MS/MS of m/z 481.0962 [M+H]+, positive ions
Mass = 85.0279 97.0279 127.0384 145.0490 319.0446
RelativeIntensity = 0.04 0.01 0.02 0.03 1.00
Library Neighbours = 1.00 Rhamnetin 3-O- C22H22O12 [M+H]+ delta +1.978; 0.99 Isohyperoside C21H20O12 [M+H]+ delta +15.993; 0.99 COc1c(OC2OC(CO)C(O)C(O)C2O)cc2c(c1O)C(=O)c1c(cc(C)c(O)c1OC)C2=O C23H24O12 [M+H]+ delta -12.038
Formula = C21H20O13
Precursor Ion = C21H21O13+
Fragments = 319.0446 C15H11O8+, 145.0490 C6H9O4+, 85.0279 C4H5O2+
Neutral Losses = C6H10O5 (an anhydrohexose) to 319.0446
Np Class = Shikimates and Phenylpropanoids > Flavonoids > Flavonols
Name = myricetin-3-O-hexoside
Smiles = O=c1c(OC2OC(CO)C(O)C(O)C2O)c(-c2cc(O)c(O)c(O)c2)oc2cc(O)cc(O)c12
Reported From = Betula pubescens, Betula pendula and 59 more
Instrument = Orbitrap ID-X
Collision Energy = NCE 20
